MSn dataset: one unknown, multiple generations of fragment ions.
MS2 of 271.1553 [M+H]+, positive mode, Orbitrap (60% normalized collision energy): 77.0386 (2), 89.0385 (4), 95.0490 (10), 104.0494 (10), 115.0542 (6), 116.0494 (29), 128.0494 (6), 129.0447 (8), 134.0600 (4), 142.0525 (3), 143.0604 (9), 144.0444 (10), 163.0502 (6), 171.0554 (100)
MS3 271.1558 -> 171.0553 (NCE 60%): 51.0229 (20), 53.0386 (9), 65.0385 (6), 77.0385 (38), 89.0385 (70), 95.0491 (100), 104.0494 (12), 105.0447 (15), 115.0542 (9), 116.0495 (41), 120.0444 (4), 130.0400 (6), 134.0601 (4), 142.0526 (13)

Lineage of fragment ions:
C15H19N4O+ -(C5H12N2)-> C10H7N2O+
FORMULA	C15H18N4O
SMILES	C1C(C)NCCN1C(=O)c1cnn(-c2ccccc2)c1
